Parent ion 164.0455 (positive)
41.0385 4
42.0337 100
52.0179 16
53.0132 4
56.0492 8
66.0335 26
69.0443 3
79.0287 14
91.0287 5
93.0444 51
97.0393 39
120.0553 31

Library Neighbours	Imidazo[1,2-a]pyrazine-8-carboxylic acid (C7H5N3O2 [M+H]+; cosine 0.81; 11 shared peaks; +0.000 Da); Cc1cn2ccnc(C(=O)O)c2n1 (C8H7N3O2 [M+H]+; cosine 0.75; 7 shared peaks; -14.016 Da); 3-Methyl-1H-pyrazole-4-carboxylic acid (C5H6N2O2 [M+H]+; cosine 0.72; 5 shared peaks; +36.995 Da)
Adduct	[M+H]+
Formula	C7H5N3O2
Precursor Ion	C7H6N3O2+
Fragments	120.0553 C6H6N3+
Smiles	O=C(O)c1cnc2cccnn12
Instrument	Orbitrap ID-X
Collision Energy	NCE 60%
